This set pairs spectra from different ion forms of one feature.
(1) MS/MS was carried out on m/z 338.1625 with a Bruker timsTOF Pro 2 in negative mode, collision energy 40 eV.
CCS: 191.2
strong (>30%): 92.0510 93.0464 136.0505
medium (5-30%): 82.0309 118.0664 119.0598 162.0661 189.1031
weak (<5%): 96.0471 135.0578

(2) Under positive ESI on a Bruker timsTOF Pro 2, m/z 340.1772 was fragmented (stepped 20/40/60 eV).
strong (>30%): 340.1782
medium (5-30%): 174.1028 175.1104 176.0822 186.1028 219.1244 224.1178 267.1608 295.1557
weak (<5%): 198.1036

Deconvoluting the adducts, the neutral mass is 339.1698 from 338.1625 as [M-H]-; 339.1699 from 340.1772 as [M+H]+.
FORMULA: C18H21N5O2
FRAGMENTS: from the [M-H]- precursor, 162.0661 C8H8N3O-; 136.0505 C6H6N3O-; 93.0464 C5H5N2-; 92.0510 C6H6N-; 82.0309 C4H4NO-
SMILES: NC(=O)c1cc(N2CCN(CC(=O)Nc3ccccc3)CC2)ccn1
